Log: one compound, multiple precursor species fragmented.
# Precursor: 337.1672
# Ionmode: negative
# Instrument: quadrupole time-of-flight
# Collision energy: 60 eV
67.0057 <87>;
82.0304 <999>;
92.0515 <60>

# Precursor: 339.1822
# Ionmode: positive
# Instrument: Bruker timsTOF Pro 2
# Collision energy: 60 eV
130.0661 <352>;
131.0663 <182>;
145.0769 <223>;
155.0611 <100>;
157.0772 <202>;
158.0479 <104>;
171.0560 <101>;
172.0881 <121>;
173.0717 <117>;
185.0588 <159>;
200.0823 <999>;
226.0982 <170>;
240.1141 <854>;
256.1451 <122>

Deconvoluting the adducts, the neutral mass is 338.1745 from 337.1672 as [M-H]-, 338.1749 from 339.1822 as [M+H]+.
Question: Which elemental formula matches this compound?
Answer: C19H22N4O2
Question: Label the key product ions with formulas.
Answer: from the [M-H]- precursor, 82.0304 C4H4NO-; 67.0057 C3HNO-
Question: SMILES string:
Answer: Cc1cc(C(=O)Nc2c(C)c(C(C)(C)C)nn2-c2ccccc2)no1
Question: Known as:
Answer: N-(3-tert-butyl-4-methyl-1-phenyl-1H-pyrazol-5-yl)-5-methyl-1,2-oxazole-3-carboxamide
